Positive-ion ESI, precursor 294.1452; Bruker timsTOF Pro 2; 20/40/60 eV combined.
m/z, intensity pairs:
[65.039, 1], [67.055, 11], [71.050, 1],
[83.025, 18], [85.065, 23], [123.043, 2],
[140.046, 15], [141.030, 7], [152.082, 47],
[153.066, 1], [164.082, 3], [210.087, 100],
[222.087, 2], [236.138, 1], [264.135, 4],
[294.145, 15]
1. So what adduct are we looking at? [M+H]+
2. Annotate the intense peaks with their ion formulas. 210.087 C9H12N3O3+, 152.082 C7H10N3O+, 85.065 C5H9O+
3. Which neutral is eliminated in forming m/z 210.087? C5H8O
4. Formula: C14H19N3O4
5. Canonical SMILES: CCCc1nc(-c2noc(COC3CCOCC3)n2)co1
